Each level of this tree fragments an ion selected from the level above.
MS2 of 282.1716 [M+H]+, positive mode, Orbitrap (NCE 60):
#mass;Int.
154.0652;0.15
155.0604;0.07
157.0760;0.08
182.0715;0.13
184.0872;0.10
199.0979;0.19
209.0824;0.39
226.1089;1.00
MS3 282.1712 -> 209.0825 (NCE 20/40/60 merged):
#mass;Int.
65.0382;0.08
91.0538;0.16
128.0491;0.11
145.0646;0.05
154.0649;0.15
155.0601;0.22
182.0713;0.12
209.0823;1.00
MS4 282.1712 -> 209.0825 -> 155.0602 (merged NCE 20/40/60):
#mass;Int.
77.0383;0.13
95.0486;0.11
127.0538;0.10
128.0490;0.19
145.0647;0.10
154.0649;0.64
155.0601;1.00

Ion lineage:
C16H20N5+ -(C4H11N)-> C12H9N4+ -(C2H2N2)-> C10H7N2+
Determine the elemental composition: C16H19N5
2D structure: Cc1ccc(-c2nn(C(C)(C)C)c3ncnc(N)c23)cc1
